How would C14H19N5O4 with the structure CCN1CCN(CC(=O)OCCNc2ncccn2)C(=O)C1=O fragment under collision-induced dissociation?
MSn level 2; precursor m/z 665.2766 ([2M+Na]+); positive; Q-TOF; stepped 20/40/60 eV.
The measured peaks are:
122.0716 / 46 <C6H8N3+>, 144.0534 / 108 <C6H7N3Na+>, 223.0695 / 664 <C8H12N2NaO4+>, 344.1334 / 1000 <C14H19N5NaO4+>, 665.2767 / 32
CCS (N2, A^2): 239.5
